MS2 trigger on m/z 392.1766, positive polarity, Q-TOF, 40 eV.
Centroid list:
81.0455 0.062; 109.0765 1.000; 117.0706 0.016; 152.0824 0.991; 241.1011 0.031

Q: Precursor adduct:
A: [M+H]+
Q: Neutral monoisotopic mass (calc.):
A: 391.1678
Q: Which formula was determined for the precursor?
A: C18H26N5O3S+
Q: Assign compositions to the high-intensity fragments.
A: 241.1011 C11H17N2O2S+, 152.0824 C7H10N3O+, 109.0765 C6H9N2+, 81.0455 C4H5N2+
Q: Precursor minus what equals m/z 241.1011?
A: C7H9N3O
Q: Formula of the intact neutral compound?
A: C18H25N5O3S
Q: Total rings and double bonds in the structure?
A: 9
Q: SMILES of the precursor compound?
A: CCn1ccnc1CNC(=O)N1CCc2c(cccc2S(=O)(=O)N(C)C)C1
